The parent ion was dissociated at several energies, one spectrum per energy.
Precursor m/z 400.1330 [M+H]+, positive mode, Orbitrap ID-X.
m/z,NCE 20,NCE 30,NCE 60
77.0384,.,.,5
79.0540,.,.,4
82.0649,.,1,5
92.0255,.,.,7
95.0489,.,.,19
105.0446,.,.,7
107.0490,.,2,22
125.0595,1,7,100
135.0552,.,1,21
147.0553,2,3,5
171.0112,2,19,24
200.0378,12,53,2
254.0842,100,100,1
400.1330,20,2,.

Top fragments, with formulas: 254.0842 C12H16NO3S+; 200.0378 C8H10NO3S+; 171.0112 C7H7O3S+; 107.0490 C7H7O+; 95.0489 C6H7O+. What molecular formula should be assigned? C20H21N3O4S. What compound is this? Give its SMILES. COc1cccc(S(=O)(=O)N2CCCC(n3cnc4ccccc4c3=O)C2)c1.
